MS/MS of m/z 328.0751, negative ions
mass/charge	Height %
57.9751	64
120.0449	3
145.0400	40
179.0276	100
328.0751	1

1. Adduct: [M-H]-
2. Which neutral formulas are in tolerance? C10H18Cl2FN5O2 (+0.7 ppm), C16H15N3O3S (-3.1 ppm), C16H12FN3O4 (+3.6 ppm); 35 CHNOPSFCl formulas within 5 ppm
3. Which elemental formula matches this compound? C16H15N3O3S
4. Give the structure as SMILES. COc1cccc(NC(=O)NC(=S)NC(=O)c2ccccc2)c1
5. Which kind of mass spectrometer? Orbitrap ID-X
6. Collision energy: NCE 15%
